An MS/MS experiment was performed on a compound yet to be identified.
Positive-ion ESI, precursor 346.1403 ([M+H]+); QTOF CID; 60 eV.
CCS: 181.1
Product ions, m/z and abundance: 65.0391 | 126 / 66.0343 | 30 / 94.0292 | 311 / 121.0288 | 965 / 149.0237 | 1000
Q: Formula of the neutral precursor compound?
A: C17H19N3O5
Q: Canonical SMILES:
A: CC(C)c1nnc(C2CN(C(=O)c3ccc4c(c3)OCO4)CCO2)o1
